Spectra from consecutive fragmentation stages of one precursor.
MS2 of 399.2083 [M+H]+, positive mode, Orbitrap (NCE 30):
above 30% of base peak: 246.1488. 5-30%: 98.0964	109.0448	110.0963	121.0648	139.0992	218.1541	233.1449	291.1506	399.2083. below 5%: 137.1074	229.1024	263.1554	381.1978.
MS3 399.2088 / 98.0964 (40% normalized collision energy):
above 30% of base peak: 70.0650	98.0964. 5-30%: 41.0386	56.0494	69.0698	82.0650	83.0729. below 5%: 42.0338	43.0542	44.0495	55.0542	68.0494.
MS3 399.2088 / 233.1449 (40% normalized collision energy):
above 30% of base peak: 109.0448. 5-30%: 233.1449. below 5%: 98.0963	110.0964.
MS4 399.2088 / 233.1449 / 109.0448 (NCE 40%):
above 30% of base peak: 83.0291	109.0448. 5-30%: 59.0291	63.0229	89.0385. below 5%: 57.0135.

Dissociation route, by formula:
C23H28FN2O3+, minus C17H16FNO3 gives C6H12N+
C23H28FN2O3+, minus C9H10O3 gives C14H18FN2+, minus C7H12N2 gives C7H6F+
Q: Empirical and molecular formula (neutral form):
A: C23H27FN2O3
Q: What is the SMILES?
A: Cc1cccc(OCC(=O)N2CCCC(C)(C(=O)NCc3cccc(F)c3)C2)c1
Q: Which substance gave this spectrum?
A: N-[(3-FLUOROPHENYL)METHYL]-3-METHYL-1-[2-(3-METHYLPHENOXY)ACETYL]PIPERIDINE-3-CARBOXAMIDE
